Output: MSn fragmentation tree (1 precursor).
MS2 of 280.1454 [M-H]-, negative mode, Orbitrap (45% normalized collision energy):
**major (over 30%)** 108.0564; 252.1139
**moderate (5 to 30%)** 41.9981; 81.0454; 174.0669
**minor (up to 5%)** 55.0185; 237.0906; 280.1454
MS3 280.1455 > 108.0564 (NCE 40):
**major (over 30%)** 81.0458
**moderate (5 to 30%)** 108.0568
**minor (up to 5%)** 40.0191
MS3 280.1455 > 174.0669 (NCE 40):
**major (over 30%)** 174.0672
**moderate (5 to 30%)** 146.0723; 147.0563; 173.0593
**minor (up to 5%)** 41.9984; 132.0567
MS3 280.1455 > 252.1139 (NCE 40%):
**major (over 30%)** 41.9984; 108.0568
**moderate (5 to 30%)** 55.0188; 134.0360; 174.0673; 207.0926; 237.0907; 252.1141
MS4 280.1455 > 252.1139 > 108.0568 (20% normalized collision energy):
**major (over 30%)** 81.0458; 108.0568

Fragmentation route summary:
C17H18N3O- -(C12H12O)-> C5H6N3-
C17H18N3O- -(C8H10)-> C9H8N3O-
C17H18N3O- -(C2H4)-> C15H14N3O- -(C10H8O)-> C5H6N3-
- What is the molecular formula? C17H19N3O
- Proposed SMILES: Cc1ncc(NC(=O)C2(Cc3ccccc3)CCC2)cn1
